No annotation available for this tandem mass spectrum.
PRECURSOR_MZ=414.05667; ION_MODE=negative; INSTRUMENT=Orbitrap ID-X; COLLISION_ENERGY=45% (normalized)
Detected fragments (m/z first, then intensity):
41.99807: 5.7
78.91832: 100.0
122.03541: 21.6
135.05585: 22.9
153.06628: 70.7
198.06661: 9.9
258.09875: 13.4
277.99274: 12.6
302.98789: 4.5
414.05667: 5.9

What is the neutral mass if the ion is [M-H]-? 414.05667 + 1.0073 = 415.0639 Da.
Elemental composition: C18H18BrN5O2, -1.1 ppm, RDBE 12.
Product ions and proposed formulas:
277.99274 C11H9BrN3O-, loss of C7H8N2O
258.09875 C12H12N5O2-, loss of C6H5Br
198.06661 C11H8N3O-, loss of C7H9BrN2O
135.05585 C7H7N2O-, loss of C11H10BrN3O
122.03541 C5H4N3O-, loss of C13H13BrN2O
78.91832 Br-, loss of C18H17N5O2; bromide
41.99807 CNO-, loss of C17H17BrN4O; cyanate
Each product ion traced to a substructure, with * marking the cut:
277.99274 *n1nc(C)cc1NC(=O)c1ccccc1Br
258.09875 *C(=O)Nc1cc(C)nn1-c1nc(=O)cc(CCC)[nH]1
198.06661 *c1ccccc1C(=O)Nc1cc(C)nn1*
135.05585 *c1nc(=O)cc(CCC)[nH]1
Result: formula C18H18BrN5O2, SMILES CCCc1cc(=O)nc(-n2nc(C)cc2NC(=O)c2ccccc2Br)[nH]1
